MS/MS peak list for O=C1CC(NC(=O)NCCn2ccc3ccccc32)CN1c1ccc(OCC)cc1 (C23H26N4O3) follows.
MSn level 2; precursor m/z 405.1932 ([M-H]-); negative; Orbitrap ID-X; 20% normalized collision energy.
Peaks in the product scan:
mz[41.9980]=8 CNO-
mz[59.0245]=11 CH3N2O-
mz[116.0499]=100 C8H6N-
mz[202.0851]=27
mz[202.0984]=31 C11H12N3O-
mz[203.0816]=6 C11H11N2O2-
mz[288.1340]=5 C15H18N3O3-
mz[405.1926]=5 C23H25N4O3-
